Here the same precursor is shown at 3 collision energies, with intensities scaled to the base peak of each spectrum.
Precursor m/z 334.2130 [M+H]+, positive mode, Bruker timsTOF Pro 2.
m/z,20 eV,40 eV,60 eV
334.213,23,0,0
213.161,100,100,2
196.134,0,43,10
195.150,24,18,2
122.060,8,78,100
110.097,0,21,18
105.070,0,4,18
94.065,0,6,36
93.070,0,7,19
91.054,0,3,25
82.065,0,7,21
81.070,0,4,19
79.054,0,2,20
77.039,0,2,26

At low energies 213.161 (C11H21N2O2+) dominates the spectrum; 122.060 (C7H8NO+) does so at high energies.
Fragments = 213.161 C11H21N2O2+; 196.134 C11H18NO2+; 195.150 C11H19N2O+; 122.060 C7H8NO+; 110.097 C7H12N+; 105.070 C8H9+; 94.065 C6H8N+; 93.070 C7H9+
Formula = C18H27N3O3
Smiles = Cc1cc(C)c(C(=O)N2CCC(CC3OCCC3C(N)=O)CC2)[nH]1
